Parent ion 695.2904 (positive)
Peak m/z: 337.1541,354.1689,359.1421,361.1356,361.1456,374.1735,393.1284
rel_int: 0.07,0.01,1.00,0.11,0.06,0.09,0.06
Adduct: [2M+Na]+
Neutral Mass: 336.1508
Formula: C17H24N2O3S
Instrument: Bruker timsTOF Pro 2
Collision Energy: 20 eV
Ccs: 250.9
